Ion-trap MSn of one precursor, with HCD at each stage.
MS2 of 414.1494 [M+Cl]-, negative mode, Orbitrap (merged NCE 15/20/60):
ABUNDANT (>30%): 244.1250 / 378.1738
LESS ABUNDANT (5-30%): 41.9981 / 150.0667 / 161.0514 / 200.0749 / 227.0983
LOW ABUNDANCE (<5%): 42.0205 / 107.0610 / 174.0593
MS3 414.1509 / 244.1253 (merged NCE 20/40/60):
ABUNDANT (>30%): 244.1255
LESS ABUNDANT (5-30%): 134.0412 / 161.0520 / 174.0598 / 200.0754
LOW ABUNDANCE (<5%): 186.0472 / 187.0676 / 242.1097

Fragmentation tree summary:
C21H22ClFN5O-, minus C7H7ClN2O gives C14H15FN3-
{"formula": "C21H22FN5O", "smiles": "O=C(CCc1cncnc1)N1CCCCC1c1ncc(-c2cccc(F)c2)[nH]1"}
